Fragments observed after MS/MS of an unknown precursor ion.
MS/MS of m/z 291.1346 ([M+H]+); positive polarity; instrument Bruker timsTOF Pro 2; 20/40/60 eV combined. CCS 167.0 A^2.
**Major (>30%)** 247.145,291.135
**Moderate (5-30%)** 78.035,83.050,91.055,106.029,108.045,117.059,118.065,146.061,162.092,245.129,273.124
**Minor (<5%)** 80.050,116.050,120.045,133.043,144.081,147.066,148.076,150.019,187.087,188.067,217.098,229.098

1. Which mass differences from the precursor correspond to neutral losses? H2O (water) to 273.124; CO2 (carbon dioxide) to 247.145; CH2O2 (formic acid (or H2O + CO)) to 245.129
2. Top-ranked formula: C15H18N2O4
3. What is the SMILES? O=C(O)c1cc(C(=O)N(CC2CCOC2)C2CC2)ccn1
4. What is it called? 4-{cyclopropyl[(oxolan-3-yl)methyl]carbamoyl}pyridine-2-carboxylic acid
